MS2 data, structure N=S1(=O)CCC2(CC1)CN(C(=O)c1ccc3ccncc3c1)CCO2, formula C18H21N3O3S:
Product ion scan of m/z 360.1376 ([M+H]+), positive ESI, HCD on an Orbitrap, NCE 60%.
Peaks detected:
128.049 8 C9H6N+
129.057 4 C9H7N+
130.065 3 C9H8N+
146.060 36
156.044 100
158.060 3
